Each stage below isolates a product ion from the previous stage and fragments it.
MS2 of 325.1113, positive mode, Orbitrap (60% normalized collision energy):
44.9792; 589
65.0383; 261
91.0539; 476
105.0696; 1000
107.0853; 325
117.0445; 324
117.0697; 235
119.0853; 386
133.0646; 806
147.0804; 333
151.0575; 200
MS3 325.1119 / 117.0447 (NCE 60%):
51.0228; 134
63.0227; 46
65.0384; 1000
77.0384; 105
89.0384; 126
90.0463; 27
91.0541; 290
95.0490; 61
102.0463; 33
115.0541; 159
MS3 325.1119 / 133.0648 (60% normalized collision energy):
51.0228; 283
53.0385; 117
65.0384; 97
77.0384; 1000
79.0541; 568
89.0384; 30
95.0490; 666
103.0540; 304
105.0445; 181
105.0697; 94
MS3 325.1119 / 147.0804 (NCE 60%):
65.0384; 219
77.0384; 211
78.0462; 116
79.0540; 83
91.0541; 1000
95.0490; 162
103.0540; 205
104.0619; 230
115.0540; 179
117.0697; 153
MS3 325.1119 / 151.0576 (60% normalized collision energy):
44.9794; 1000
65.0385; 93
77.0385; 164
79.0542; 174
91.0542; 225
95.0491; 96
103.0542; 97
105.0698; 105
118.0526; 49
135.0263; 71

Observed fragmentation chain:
C17H17N4OS+, minus C8H8N4S gives C9H9O+
C17H17N4OS+, minus C7H6N4S gives C10H11O+
C17H17N4OS+, minus C8H6N4O gives C9H11S+
What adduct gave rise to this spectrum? [M+H]+
MolecularFormula: C17H16N4OS
Compound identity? 1-(2,5-dimethylphenyl)-2-[(1-phenyl-1H-tetraazol-5-yl)sulfanyl]ethanone
Give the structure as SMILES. c1ccc(-n2nnnc2SCC(=O)c2cc(C)ccc2C)cc1
